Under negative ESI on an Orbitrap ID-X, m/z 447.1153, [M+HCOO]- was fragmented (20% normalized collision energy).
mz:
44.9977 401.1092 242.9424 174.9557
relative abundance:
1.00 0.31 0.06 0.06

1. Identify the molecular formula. C21H23ClN2O2S
2. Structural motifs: amide; thioether; benzene ring; piperidine; aryl chloride
3. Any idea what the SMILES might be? c1cc(CNC(=O)C2CCCN(C(=O)c3ccccc3Cl)C2)ccc1SC
4. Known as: 1-(2-CHLOROBENZOYL)-N-{[4-(METHYLSULFANYL)PHENYL]METHYL}PIPERIDINE-3-CARBOXAMIDE
